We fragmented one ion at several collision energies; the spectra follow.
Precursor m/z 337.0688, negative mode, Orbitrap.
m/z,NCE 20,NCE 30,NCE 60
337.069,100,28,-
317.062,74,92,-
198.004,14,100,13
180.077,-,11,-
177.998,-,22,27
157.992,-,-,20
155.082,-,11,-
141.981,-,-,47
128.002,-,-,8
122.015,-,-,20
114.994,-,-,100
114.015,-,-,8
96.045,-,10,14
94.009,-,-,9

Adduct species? [M-H]-. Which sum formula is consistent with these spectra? C12H14ClF3N4O2. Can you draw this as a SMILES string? O=C(CC1CCCC(=O)N1)Nc1nn(CC(F)(F)F)cc1Cl.
